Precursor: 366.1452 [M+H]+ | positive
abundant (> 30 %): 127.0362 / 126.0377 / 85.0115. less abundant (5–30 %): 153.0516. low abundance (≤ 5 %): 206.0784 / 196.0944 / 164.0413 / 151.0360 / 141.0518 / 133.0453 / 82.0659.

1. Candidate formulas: C18H21F2N3OS (+1.6 ppm), C16H26F2NO2PS (-2.9 ppm), C18H24FN3S2 (-4.5 ppm), C12H24Cl2F3N5 (+5.0 ppm), C13H27F3NO3PS (-6.1 ppm); 87 CHNOPSFCl formulas within 10 ppm
2. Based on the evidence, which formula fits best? C18H21F2N3OS
3. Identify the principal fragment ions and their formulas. 153.0516 C9H7F2+; 133.0453 C9H6F+; 127.0362 C7H5F2+; 126.0377 C6H8NS+
4. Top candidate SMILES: Cc1nc(C(C)NC(=O)N2CCCC(c3ccc(F)c(F)c3)C2)cs1
5. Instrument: Bruker timsTOF Pro 2
6. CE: 60 eV
7. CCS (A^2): 178.5
